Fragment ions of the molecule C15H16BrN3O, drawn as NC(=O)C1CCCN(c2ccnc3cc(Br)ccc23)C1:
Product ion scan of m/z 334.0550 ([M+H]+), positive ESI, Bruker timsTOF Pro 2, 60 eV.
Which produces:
MZ:
129.058,144.069,156.069,206.968,221.979,222.988,234.987,249.003
Abundance:
28,22,35,22,23,45,100,36
Ion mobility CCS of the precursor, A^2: 166.0
